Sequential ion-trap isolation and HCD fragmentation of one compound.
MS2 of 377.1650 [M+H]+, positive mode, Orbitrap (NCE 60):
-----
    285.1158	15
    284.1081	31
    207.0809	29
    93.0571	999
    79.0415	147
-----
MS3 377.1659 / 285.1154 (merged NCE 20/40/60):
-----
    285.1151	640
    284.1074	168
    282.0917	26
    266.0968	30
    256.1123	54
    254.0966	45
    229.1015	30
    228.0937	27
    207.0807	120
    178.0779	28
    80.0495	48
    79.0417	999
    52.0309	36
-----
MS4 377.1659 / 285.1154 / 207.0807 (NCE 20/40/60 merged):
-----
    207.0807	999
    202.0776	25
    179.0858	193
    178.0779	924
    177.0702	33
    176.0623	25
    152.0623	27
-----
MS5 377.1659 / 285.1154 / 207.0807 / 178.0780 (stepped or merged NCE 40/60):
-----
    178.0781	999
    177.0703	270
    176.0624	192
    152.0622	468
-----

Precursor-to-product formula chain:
C26H21N2O+, minus C6H6N gives C20H15NO+, minus C5H4N gives C15H11O+, minus CHO gives C14H10+
{"formula": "C26H20N2O", "class": "Benzenoids / Anthracenes", "smiles": "c1(CC2(Cc3ccncc3)c3ccccc3C(=O)c3ccccc32)ccncc1"}
